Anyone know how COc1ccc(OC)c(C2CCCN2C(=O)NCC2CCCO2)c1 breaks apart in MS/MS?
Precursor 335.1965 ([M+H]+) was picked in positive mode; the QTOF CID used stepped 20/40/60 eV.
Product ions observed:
# major (over 30%)
102.0924 151.0765 191.1075 234.1136 335.1979
# moderate (5 to 30%)
121.0659 165.0558 208.1342
CCS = 178.6
